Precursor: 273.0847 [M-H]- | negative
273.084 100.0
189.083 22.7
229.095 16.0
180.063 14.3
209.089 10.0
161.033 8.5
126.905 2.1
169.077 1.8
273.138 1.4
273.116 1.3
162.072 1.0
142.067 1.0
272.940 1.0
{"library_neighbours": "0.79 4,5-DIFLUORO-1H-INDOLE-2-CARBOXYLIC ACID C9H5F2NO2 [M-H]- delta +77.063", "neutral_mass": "274.0929", "formula": "C12H13F3N2O2", "precursor_ion": "C12H12F3N2O2-", "smiles": "O=C(O)C1CCN(c2ccc(C(F)(F)F)cn2)CC1", "instrument": "Orbitrap ID-X", "collision_energy": "stepped or merged NCE 20/45/60"}
